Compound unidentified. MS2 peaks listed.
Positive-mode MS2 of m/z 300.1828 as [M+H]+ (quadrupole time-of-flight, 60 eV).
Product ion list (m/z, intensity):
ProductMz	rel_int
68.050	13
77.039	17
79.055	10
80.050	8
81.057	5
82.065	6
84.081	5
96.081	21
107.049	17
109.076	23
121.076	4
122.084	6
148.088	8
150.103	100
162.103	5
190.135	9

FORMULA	C16H21N5O
SMILES	C1(c2nc(C3CC3)no2)CCN(c2nc(C)nc(C)c2C)C1
